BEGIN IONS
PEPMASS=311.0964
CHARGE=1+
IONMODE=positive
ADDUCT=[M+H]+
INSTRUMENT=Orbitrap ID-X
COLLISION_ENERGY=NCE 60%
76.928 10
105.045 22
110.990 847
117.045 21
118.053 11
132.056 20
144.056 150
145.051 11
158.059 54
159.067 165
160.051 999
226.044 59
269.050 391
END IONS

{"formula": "C16H14N4OS", "smiles": "CC(C)n1cnc2ccc(-c3noc(-c4cccs4)n3)cc21", "name": "1-(PROPAN-2-YL)-6-[5-(THIOPHEN-2-YL)-1,2,4-OXADIAZOL-3-YL]-1H-1,3-BENZODIAZOLE"}
